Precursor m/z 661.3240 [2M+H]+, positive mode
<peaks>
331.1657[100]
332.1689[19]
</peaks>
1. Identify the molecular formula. C18H22N2O4
2. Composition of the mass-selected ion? C36H45N4O8+
3. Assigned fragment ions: 331.1657 C18H23N2O4+
4. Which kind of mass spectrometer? Bruker timsTOF Pro 2
5. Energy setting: 20 eV
6. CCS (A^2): 258.2
